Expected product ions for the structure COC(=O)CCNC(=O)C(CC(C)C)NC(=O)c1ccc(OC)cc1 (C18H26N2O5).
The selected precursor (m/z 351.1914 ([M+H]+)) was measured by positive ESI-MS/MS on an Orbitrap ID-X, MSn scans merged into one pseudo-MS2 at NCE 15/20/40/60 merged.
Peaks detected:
135.044 1000 C8H7O2+
248.128 445 C14H18NO3+
220.133 269 C13H18NO2+
77.038 216 C6H5+
92.026 189 C6H4O+
95.049 107 C6H7O+
125.060 69 C7H9O2+
64.031 64 C5H4+
51.023 63
104.071 55 C4H10NO2+
105.045 37
107.049 31 C7H7O+
63.023 30 C5H3+
79.054 24 C6H7+
